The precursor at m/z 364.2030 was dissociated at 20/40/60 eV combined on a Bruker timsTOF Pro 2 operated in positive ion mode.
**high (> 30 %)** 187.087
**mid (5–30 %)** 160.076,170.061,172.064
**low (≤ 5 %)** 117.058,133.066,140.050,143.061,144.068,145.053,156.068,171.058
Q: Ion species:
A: [M+H]+
Q: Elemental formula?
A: C22H25N3O2
Q: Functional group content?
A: methoxy; secondary amine; benzene ring; pyrazole
Q: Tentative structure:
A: COc1ccc(-c2n[nH]cc2CNCC2CCOC2c2ccccc2)cc1
Q: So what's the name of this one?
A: {[3-(4-methoxyphenyl)-1H-pyrazol-4-yl]methyl}({[(2R,3S)-2-phenyloxolan-3-yl]methyl})amine
